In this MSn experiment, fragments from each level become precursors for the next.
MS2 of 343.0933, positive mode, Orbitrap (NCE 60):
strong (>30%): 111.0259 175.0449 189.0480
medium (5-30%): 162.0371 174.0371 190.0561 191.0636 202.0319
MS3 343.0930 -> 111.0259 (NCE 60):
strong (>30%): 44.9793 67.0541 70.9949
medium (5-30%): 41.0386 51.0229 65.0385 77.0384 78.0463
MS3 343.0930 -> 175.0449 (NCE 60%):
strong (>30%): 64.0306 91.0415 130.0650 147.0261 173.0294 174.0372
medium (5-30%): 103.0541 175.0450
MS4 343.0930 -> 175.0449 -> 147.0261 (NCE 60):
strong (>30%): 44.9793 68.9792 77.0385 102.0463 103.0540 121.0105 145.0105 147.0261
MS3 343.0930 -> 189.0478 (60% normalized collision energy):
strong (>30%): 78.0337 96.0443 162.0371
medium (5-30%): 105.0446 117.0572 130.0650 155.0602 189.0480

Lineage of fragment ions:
C18H19N2OS2+ -(C12H12N2OS)-> C6H7S+
C18H19N2OS2+ -(C8H10NOS)-> C10H9NS+ -(CH2N)-> C9H7S+
C18H19N2OS2+ -(C8H10OS)-> C10H9N2S+
- Ion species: [M+H]+
- Provide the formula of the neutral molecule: C18H18N2OS2
- Structure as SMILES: Cc1ccsc1CCC(=O)NCc1ccnc(-c2ccsc2)c1
